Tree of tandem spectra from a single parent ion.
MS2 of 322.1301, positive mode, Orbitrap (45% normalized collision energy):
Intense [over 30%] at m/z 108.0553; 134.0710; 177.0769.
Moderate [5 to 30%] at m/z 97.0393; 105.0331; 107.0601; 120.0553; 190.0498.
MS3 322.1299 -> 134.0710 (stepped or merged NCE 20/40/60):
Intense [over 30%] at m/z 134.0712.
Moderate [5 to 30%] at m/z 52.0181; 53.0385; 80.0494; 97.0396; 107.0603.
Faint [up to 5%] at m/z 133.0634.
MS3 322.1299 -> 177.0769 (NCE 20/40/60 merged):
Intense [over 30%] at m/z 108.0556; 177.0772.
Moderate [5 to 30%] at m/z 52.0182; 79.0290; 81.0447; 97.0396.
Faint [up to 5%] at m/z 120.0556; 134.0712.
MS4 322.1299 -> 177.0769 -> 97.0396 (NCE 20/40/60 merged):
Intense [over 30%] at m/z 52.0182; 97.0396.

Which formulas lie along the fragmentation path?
C17H16N5O2+ -(C10H8N2O2)-> C7H8N3+
C17H16N5O2+ -(C9H7NO)-> C8H9N4O+ -(C4H4N2)-> C4H5N2O+
Q: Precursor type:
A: [M+H]+
Q: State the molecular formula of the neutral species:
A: C17H15N5O2
Q: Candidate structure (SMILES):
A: O=C(NC1CN(c2cnccn2)C1)c1cc(-c2ccccc2)on1
